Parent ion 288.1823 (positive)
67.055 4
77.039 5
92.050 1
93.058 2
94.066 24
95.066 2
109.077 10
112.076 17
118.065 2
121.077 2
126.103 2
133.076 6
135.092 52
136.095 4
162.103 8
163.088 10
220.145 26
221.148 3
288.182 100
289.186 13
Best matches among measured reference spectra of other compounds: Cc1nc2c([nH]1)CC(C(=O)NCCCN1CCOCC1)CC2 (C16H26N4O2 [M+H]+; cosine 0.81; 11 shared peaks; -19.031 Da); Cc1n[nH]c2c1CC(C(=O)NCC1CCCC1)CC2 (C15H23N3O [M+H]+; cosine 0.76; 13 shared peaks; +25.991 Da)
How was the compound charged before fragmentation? [M+H]+
Formula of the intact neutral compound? C15H21N5O
What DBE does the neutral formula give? 8
Functional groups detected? amide, imidazole, pyrazole
In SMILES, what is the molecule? Cc1nc2c([nH]1)CCC(C(=O)NC(C)Cn1cccn1)C2
Instrument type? Bruker timsTOF Pro 2
Energy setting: stepped 20/40/60 eV
CCS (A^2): 166.0
